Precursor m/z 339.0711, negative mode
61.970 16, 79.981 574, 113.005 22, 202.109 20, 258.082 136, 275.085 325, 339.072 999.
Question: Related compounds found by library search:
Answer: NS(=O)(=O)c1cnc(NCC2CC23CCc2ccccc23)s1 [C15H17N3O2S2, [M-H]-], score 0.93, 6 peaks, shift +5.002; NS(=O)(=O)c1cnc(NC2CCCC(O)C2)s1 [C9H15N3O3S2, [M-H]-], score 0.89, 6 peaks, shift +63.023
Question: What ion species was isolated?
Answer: [M-H]-
Question: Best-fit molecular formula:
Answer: C12H16N6O2S2
Question: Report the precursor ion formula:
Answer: C12H15N6O2S2-
Question: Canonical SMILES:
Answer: NS(=O)(=O)c1cnc(NC2CCN(c3ncccn3)CC2)s1
Question: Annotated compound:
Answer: 2-{[1-(pyrimidin-2-yl)piperidin-4-yl]amino}-1,3-thiazole-5-sulfonamide
Question: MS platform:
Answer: Bruker timsTOF Pro 2
Question: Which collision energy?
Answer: 20 eV
Question: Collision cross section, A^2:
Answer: 182.8
